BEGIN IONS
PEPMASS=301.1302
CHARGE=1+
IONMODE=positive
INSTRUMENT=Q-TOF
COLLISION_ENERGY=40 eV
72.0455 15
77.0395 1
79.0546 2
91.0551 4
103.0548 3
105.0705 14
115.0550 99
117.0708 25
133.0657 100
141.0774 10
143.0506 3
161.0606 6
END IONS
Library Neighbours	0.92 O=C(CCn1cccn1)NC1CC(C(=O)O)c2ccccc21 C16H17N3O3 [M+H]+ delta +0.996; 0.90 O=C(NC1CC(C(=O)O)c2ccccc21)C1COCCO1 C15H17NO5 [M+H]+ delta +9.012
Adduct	[M+H]+
Neutral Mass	300.1222
Formula	C15H16N4O3
Smiles	O=C(CCn1ccnn1)NC1CC(C(=O)O)c2ccccc21
